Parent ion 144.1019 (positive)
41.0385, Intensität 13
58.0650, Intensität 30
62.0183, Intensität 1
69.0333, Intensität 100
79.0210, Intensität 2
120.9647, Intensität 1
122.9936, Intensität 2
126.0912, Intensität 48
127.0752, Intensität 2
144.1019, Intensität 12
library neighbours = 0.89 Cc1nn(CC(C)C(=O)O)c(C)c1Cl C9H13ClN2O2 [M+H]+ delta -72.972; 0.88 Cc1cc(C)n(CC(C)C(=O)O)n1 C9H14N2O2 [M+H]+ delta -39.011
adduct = [M+H]+
neutral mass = 143.0946
formula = C7H13NO2
fragments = 126.0912 C7H12NO+, 69.0333 C4H5O+, 58.0650 C3H8N+, 41.0385 C3H5+
class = Organic acids and derivatives > Carboxylic acids and derivatives > Carboxylic acid derivatives
smiles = C=C(C)C(=O)NCC(C)O
instrument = Orbitrap ID-X
collision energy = 15% (normalized)
